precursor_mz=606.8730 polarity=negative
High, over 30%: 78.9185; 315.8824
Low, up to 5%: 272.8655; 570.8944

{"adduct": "[M+Cl]-", "neutral_mass": "571.9031", "formula": "C16H8Br2F6N6O", "fragments": "570.8944 C16H7Br2F6N6O-; 315.8824 C7H4Br2N5-; 78.9185 Br-", "class": "Organoheterocyclic compounds > Azoles > Tetrazoles", "groups": "urea; benzene ring; trifluoromethyl; aryl bromide", "smiles": "O=C(Nc1cc(C(F)(F)F)cc(C(F)(F)F)c1)Nc1c(Br)cc(Br)cc1-c1nn[nH]n1", "instrument": "Orbitrap ID-X, MSn scans merged into one pseudo-MS2", "collision_energy": "stepped or merged NCE 15/20/40/60"}
